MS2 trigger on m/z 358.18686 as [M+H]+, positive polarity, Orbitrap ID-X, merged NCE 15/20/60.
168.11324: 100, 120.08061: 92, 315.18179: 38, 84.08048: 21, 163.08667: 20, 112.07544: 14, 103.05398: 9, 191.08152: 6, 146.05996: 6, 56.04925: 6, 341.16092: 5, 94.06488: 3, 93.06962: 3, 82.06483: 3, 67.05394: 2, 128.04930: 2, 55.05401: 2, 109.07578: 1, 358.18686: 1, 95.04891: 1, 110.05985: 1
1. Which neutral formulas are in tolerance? C18H23N5O3 (-1.4 ppm), C13H23F4N5O2 (+2.2 ppm), C15H29F2NO4S (+2.9 ppm); 23 CHNOPSFCl formulas within 5 ppm
2. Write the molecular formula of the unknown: C18H23N5O3
3. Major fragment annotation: 315.18179 C17H23N4O2+; 168.11324 C8H14N3O+; 120.08061 C8H10N+
4. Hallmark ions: 120.08061 = phenylalanine immonium; 84.08048 = tetrahydropyridinium (piperidine type)
5. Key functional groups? amide, urea, benzene ring, piperidine
6. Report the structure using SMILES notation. Cc1noc(C2CCN(C(=O)C(Cc3ccccc3)NC(N)=O)CC2)n1
